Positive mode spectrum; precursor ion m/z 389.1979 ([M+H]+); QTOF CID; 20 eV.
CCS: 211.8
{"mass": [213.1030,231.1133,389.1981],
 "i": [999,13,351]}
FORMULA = C23H24N4O2
SMILES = Cc1cc(C)cc(-n2nc(C(=O)Nc3ccc4c(c3)C(=O)N(C)CC4)cc2C)c1
